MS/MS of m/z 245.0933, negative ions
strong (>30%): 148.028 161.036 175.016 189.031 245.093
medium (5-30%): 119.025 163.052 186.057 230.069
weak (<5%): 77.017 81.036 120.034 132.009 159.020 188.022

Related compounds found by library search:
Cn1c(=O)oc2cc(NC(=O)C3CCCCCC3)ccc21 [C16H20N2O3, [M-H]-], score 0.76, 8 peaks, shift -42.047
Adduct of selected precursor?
[M-H]-
Possible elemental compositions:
C13H14N2O3 (+0.5 ppm), C5H16ClFN6O2 (-0.6 ppm), C11H19O4P (-6.2 ppm), C12H19ClO3 (-6.9 ppm); 15 CHNOPSFCl formulas within 10 ppm
What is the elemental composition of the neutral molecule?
C13H14N2O3
Fragmentation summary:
175.016 C8H3N2O3-; 161.036 C8H5N2O2-; 148.028 C7H4N2O2-
Single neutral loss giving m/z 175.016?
C5H10
Which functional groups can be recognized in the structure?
amide, benzene ring
Deduced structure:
C=CCCC(=O)Nc1ccc2c(c1)oc(=O)n2C
Instrument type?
Bruker timsTOF Pro 2
Energy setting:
stepped 20/40/60 eV
Collision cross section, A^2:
159.1
